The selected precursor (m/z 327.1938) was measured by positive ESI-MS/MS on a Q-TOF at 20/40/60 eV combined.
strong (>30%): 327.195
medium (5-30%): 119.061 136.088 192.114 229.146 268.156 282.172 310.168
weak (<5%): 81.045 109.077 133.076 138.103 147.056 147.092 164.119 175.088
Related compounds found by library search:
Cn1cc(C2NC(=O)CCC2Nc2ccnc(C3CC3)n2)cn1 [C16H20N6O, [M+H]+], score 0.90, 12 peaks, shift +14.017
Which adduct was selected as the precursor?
[M+H]+
Formulas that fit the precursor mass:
C14H31O6P (+2.1 ppm), C17H22N6O (+3.1 ppm), C13H30N2O5S (-3.1 ppm), C13H27FN2O6 (+3.7 ppm), C11H27ClN6O3 (+9.8 ppm); 32 CHNOPSFCl formulas within 10 ppm
Elemental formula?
C17H22N6O
What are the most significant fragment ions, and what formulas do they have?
310.168 C17H20N5O+; 282.172 C16H20N5+; 268.156 C15H18N5+; 192.114 C10H14N3O+; 138.103 C7H12N3+; 136.088 C7H10N3+; 119.061 C7H7N2+; 109.077 C6H9N2+
Please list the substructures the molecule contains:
lactam; pyrazole; pyrimidine
Structure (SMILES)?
CCn1cc(C2NC(=O)CCC2Nc2ccnc(C3CC3)n2)cn1
